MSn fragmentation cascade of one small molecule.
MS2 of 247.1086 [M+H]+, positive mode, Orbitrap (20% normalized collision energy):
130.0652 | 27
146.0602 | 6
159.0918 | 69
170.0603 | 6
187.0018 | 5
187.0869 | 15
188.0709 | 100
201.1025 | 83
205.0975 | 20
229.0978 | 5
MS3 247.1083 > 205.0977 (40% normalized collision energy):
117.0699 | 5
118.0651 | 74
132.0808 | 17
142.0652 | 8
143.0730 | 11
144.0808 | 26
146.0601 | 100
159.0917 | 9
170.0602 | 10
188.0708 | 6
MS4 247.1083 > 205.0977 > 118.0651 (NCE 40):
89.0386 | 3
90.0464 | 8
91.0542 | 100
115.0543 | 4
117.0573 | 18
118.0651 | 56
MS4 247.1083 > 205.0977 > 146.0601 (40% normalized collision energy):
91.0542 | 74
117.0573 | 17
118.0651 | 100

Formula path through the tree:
C13H15N2O3+ -(C2H2O)-> C11H13N2O2+ -(C3H5NO2)-> C8H8N+
C13H15N2O3+ -(C2H2O)-> C11H13N2O2+ -(C2H5NO)-> C9H8NO+
{"formula": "C13H14N2O3", "name": "N-Acetyl-L-tryptophan", "smiles": "c12ccccc1c(CC(NC(C)=O)C(=O)O)c[nH]2"}
